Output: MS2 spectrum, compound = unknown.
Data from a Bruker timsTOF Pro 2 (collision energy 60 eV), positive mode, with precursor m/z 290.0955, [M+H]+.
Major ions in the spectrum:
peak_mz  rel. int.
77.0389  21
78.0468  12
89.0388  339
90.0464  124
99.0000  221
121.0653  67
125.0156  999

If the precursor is [M+H]+, then M = 290.0955 - 1.0073 = 289.0882 Da.
Accurate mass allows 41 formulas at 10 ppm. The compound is C16H16ClNO2 (+4.4 ppm, 9 rings plus double bonds).
Assigned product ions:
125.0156 C7H6Cl+, loss of C9H11NO2; chlorobenzyl
121.0653 C8H9O+, loss of C8H8ClNO; methoxybenzyl
90.0464 C7H6+, loss of C9H11ClNO2
89.0388 C7H5+, loss of C9H12ClNO2
Suggested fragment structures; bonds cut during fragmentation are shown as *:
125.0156 *Cc1cccc(Cl)c1
121.0653 *Cc1ccc(OC)cc1
Formula C16H16ClNO2 - structure COc1ccc(CC(=O)NCc2cccc(Cl)c2)cc1.
Heads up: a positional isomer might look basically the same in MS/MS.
